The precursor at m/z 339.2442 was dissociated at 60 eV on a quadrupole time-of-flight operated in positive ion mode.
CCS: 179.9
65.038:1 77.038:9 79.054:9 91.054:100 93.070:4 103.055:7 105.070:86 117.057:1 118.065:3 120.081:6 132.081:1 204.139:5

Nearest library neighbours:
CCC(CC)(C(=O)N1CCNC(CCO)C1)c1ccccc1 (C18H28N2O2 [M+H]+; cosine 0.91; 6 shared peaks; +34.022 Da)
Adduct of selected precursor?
[M+H]+
Candidate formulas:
C19H31FN2O2 (-0.1 ppm), C22H30N2O (+3.3 ppm), C19H34N2OS (-6.7 ppm); 16 CHNOPSFCl formulas within 10 ppm
So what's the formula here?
C22H30N2O
Deduce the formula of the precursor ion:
C22H31N2O+
Main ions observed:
105.070 C8H9+; 91.054 C7H7+; 79.054 C6H7+
Structure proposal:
CCC(NCc1ccccc1CN1CCC(O)CC1)c1ccccc1
